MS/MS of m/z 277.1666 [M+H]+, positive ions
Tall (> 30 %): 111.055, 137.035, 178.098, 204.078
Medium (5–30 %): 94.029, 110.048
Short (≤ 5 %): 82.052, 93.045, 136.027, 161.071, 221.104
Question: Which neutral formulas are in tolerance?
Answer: C11H21FN4O3 (-1.6 ppm), C14H20N4O2 (+2.5 ppm), C14H28OS2 (+4.2 ppm), C9H20F4N4O (+7.2 ppm), C11H24N4O2S (-9.7 ppm); 9 CHNOPSFCl formulas within 10 ppm
Question: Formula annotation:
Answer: C14H20N4O2
Question: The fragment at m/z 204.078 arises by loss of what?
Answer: C4H11N
Question: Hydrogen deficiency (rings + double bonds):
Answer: 7
Question: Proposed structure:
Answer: CC(C)(C)NC(=O)Nc1ncccc1OCCCC#N
Question: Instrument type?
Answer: Bruker timsTOF Pro 2
Question: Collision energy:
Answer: 40 eV
Question: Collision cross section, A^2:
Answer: 165.8
